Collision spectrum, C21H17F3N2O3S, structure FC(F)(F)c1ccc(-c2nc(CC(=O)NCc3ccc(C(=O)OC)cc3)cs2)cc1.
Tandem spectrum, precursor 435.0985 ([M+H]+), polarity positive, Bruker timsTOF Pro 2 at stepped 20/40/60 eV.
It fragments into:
[70.995,71]; [91.054,33] <C7H7+>; [121.065,626] <C8H9O+>; [149.060,999] <C9H9O2+>; [166.086,30] <C9H12NO2+>; [242.025,329]; [270.020,75] <C12H7F3NOS+>; [435.100,705] <C21H18F3N2O3S+>.
CCS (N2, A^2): 208.7
